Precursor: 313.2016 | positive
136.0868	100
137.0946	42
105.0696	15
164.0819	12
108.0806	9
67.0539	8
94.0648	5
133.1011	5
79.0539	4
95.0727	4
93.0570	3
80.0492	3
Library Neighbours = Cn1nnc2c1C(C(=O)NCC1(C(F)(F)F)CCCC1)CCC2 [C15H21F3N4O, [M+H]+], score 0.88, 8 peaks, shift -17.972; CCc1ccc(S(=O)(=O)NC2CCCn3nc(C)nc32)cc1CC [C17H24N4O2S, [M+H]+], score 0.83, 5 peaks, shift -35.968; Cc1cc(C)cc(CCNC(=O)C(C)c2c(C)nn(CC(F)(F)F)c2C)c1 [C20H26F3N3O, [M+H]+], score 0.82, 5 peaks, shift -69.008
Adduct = [M+H]+
Formula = C18H24N4O
Fragments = 164.0819 C8H10N3O+; 137.0946 C7H11N3+; 136.0868 C7H10N3+; 108.0806 C7H10N+; 105.0696 C8H9+
Smiles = CCc1ccc(CCNC(=O)C2CCCc3nnn(C)c32)cc1
Instrument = Orbitrap ID-X
Collision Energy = 60% (normalized)
